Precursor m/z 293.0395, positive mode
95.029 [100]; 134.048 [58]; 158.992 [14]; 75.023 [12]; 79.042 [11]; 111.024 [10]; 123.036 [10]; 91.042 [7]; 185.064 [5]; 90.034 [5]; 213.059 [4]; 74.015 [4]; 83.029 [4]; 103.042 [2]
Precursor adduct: [M+H]+
Formula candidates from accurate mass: C13H9FN2O3S (+1.5 ppm), C16H5F5 (+3.7 ppm), C13H4N6O3 (-7.8 ppm), C8H15F2O5PS (-8.1 ppm), C13H6F2N2O4 (+9.1 ppm); 68 CHNOPSFCl formulas within 10 ppm
Composition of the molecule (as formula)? C13H9FN2O3S
Count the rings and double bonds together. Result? 10
Can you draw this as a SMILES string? O=S(=O)(Nc1noc2ccccc12)c1ccccc1F
MS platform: Bruker timsTOF Pro 2
Collision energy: 40 eV
Collision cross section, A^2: 156.4
